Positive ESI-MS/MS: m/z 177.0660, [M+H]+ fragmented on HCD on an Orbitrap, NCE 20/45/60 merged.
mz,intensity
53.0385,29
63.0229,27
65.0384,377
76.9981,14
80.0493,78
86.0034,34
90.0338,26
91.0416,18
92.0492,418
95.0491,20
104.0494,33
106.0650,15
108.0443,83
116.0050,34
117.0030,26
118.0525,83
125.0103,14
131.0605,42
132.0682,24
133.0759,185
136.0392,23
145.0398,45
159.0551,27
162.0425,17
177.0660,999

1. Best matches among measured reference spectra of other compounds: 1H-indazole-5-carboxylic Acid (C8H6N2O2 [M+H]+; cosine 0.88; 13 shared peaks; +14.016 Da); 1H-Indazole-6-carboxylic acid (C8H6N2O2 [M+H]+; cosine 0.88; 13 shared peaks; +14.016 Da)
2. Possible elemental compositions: C9H8N2O2 (+0.8 ppm)
3. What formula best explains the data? C9H8N2O2
4. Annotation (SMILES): Cc1[nH]nc2ccc(C(=O)O)cc12
5. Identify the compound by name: 3-Methyl-1H-indazole-5-carboxylic acid
